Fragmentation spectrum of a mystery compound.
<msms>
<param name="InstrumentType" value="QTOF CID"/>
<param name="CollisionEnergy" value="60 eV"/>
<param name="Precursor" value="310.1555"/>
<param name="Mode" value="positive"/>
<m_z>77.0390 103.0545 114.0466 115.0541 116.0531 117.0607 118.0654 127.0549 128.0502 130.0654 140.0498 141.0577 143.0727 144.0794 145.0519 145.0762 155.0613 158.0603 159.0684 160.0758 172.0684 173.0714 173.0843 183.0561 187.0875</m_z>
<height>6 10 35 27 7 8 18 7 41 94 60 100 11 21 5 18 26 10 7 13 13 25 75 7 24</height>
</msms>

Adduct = [M+H]+
Precursor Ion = C18H20N3O2+
Formula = C18H19N3O2
Rdbe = 11
Smiles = COc1cc(CNC(=O)C2(C#N)CCCC2)c2ccccc2n1
